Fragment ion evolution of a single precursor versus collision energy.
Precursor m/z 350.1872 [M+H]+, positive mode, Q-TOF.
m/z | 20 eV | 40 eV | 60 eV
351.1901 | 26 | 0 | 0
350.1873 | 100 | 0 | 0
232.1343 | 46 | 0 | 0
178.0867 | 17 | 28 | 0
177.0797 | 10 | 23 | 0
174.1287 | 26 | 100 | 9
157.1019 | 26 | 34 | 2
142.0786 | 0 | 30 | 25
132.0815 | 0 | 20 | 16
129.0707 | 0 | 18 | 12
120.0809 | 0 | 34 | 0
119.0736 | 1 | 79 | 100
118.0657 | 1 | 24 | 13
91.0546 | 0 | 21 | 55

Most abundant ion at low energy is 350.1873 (C21H24N3O2+); at high energy it is 119.0736 (C8H9N+).
Question: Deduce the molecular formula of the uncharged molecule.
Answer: C21H23N3O2
Question: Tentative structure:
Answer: O(CC(=O)NCc1ccc(Cn2cnc3ccccc32)cc1)CC1CC1
